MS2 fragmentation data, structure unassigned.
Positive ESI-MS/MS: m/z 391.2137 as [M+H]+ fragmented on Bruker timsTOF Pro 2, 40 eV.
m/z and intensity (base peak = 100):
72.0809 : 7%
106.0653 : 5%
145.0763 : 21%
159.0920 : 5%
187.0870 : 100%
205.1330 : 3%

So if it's [M+H]+, the molecule itself is 391.2137 - 1.0073 = 390.2064 Da.
Candidates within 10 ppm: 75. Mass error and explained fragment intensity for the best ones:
C20H27FN4O3 -0.8 ppm, 98%
C21H31N2O3P -2.1 ppm, 98%
C23H26N4O2 +2.2 ppm, 98%
Equal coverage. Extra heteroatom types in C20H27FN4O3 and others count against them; C23H26N4O2 stands (+2.2 ppm, RDBE 13).
My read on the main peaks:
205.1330 C12H17N2O+, loss of C11H10N2O
187.0870 C11H11N2O+, loss of C12H16N2O
159.0920 C10H11N2+, loss of C13H16N2O2
145.0763 C9H9N2+, loss of C14H18N2O2
106.0653 C7H8N+, loss of C16H19N3O2
72.0809 C4H10N+, loss of C19H17N3O2
Taken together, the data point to c1ccc2[nH]c(CCC(=O)N(CC)C3CCN(c4ccccc4)C3=O)nc2c1C (C23H26N4O2).
